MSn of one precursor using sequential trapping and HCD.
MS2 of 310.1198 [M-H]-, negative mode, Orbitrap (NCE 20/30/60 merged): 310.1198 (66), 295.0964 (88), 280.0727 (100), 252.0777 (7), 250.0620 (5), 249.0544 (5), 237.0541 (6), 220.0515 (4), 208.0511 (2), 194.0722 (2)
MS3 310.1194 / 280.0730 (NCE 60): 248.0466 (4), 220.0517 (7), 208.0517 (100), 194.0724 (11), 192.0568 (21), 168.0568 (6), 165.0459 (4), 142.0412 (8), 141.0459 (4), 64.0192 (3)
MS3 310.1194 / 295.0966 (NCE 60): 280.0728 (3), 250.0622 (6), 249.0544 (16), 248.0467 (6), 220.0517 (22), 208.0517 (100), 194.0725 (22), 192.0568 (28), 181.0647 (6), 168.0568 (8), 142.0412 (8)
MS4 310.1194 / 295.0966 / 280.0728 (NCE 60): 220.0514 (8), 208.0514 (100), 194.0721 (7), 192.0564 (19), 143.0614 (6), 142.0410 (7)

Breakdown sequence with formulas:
C17H16N3O3-, minus C2H6 gives C15H10N3O3-
C17H16N3O3-, minus CH3 gives C16H13N3O3-, minus CH3 gives C15H10N3O3-
FORMULA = C17H17N3O3
SMILES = COc1cc(Nc2ncnc3ccccc23)cc(OC)c1OC
NAME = 3,4,5-trimethoxy-N-[(4E)-quinazolin-4(1H)-ylidene]aniline
